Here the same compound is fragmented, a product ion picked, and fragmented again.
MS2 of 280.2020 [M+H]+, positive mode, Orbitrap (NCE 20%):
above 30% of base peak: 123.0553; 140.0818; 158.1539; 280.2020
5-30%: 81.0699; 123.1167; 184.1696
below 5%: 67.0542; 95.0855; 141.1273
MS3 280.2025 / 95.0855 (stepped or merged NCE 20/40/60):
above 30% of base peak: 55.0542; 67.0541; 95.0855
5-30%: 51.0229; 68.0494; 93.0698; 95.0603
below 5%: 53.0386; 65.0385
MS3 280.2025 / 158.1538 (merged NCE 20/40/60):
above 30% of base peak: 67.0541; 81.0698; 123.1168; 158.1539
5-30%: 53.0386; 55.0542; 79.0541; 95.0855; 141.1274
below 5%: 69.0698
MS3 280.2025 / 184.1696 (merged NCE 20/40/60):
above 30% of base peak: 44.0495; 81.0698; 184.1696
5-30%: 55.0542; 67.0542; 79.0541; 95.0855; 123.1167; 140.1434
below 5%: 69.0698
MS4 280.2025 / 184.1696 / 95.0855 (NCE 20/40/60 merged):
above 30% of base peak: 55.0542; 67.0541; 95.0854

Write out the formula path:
C15H26N3O2+, minus C8H15N3O2 gives C7H11+
C15H26N3O2+, minus C6H6N2O gives C9H20NO+
C15H26N3O2+, minus C4H4N2O gives C11H22NO+, minus C4H11NO gives C7H11+
FORMULA: C15H25N3O2
SMILES: CC(NC(CCO)C1CCCCC1)c1ccc(=O)[nH]n1
